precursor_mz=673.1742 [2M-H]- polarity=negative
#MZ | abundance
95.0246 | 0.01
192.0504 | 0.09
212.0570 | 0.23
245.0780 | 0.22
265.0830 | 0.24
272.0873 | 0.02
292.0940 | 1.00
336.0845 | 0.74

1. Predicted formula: C12H17F2N3O4S
2. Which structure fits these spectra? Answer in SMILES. CC1CN(S(=O)(=O)c2cnn(CC(=O)O)c2)CC(C)C1(F)F
3. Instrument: Bruker timsTOF Pro 2
4. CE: 40 eV
5. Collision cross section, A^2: 237.8
